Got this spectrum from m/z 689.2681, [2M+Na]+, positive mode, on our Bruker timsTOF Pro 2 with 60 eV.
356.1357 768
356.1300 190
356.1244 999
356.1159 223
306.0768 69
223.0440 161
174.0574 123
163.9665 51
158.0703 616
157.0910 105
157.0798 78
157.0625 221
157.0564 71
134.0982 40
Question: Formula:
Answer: C18H23NO3S
Question: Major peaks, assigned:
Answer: 356.1300 C18H23NNaO3S+, 174.0574 C7H12NO2S+, 158.0703 C9H11NaO+, 157.0625 C9H10NaO+
Question: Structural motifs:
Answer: methoxy; aniline nitrogen; sulfonamide; benzene ring
Question: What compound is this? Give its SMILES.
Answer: CCc1cccc(C)c1NS(=O)(=O)c1cc(C)c(C)cc1OC
Question: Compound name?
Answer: N-(2-ethyl-6-methylphenyl)-2-methoxy-4,5-dimethylbenzene-1-sulfonamide
